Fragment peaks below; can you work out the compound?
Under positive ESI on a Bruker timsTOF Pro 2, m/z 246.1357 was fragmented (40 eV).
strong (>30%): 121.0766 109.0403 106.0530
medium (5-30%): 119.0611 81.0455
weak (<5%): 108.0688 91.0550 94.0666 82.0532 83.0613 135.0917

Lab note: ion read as [M+H]+, so M = 246.1357 - 1.0073 = 245.1284 Da.
Neutral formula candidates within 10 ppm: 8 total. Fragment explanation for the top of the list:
C9H16FN5O2 -1.5 ppm, 93%
C12H15N5O +3.1 ppm, 99%
C10H20N3O2P -3.6 ppm, 93%
Best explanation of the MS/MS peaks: C12H15N5O (+3.1 ppm, RDBE 8).
Proposed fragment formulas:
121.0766 C7H9N2+, loss of C5H7N3O
119.0611 C7H7N2+, loss of C5H9N3O
109.0403 C5H5N2O+, loss of C7H11N3
106.0530 C6H6N2+, loss of C6H10N3O
81.0455 C4H5N2+, loss of C8H11N3O
Interpreted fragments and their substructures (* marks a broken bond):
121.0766 *CCCC(*)c1ncc[nH]1
119.0611 *CCCC(*)c1ncc[nH]1
109.0403 *C(=O)c1ccnn1C
106.0530 *CCC(*)c1ncc[nH]1
Assigned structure Cn1nccc1C(=O)N1CCCC1c1ncc[nH]1; molecular formula C12H15N5O.
